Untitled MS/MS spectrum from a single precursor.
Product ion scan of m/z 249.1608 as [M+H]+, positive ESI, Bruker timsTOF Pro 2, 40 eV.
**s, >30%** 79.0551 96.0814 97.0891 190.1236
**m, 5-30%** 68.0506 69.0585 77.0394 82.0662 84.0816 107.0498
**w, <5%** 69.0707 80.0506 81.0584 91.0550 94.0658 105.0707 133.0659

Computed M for [M+H]+: 249.1608 - 1.0073 = 248.1535
Note: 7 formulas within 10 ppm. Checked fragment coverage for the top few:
C11H21FN2O3 -0.4 ppm, 75%
C14H20N2O2 +4.2 ppm, 100%
C9H21ClN6 +7.7 ppm, 83%
The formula C14H20N2O2 best accounts for the observed fragments, at +4.2 ppm and RDBE 6.
Assign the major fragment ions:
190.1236 C12H16NO+, loss of C2H5NO
107.0498 C7H7O+, loss of C7H14N2O
97.0891 C6H11N+, loss of C8H10NO2
96.0814 C6H10N+, loss of C8H11NO2
84.0816 C5H10N+, loss of C9H11NO2
79.0551 C6H7+, loss of C8H14N2O2
77.0394 C6H5+, loss of C8H16N2O2; phenyl
Assign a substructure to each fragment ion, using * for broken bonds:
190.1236 *CN1CCCC1COc1ccccc1
107.0498 *COc1ccccc1
97.0891 *CC1CCCN1C*
96.0814 *CC1CCCN1C*
Compound: CNC(=O)CN1CCCC1COc1ccccc1; Formula: C14H20N2O2
Exact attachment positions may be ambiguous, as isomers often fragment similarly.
